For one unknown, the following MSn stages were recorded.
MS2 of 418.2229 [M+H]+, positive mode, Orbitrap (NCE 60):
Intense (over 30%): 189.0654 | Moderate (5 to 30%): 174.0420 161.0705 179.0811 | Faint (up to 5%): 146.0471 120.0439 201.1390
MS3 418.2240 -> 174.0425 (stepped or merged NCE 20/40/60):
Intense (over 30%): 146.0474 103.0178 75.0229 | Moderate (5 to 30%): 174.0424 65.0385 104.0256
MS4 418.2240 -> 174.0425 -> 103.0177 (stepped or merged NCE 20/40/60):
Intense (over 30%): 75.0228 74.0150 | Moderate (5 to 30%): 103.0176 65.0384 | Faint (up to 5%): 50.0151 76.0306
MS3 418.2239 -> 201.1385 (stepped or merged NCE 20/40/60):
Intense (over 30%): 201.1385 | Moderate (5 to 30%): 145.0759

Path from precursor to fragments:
C24H28N5O2+ -(C15H22N3)-> C9H6N2O2+
C24H28N5O2+ -(C11H11N3O2)-> C13H17N2+
formula: C24H27N5O2
smiles: c12ccccc1nc(C(C)(C)C)n2C1CN(C(=O)c2ccc3c(OC)n(C)nc3c2)C1
